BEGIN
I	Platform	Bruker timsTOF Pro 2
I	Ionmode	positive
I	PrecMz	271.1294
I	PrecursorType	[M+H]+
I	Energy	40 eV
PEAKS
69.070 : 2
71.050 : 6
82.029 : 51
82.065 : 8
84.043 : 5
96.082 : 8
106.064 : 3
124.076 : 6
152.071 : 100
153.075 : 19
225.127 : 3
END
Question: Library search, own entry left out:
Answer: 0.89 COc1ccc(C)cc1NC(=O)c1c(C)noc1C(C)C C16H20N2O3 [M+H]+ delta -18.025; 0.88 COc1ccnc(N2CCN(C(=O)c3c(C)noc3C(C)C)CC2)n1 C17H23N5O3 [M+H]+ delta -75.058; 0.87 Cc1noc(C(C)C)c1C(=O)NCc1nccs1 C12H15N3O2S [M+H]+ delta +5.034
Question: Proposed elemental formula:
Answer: C12H18N2O5
Question: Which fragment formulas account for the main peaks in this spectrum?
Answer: 152.071 C8H10NO2+, 124.076 C7H10NO+, 96.082 C6H10N+, 82.065 C5H8N+, 82.029 C4H4NO+
Question: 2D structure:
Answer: c1(C)noc(C(C)C)c1C(=O)NCC(C)(O)C(=O)O
